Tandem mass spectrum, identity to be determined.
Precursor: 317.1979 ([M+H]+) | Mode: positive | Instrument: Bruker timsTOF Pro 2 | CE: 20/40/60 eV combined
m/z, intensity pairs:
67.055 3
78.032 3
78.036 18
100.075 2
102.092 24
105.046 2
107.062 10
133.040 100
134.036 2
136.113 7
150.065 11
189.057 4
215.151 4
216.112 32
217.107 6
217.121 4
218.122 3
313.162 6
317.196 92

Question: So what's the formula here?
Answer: C17H24N4O2
Question: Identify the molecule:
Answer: 5-cyano-N-[(1R,2S)-2-(3-methoxypyrrolidin-1-yl)cyclopentyl]-1-methyl-1H-pyrrole-2-carboxamide
Question: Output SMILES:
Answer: c1(C#N)ccc(C(=O)NC2CCCC2N2CCC(OC)C2)n1C
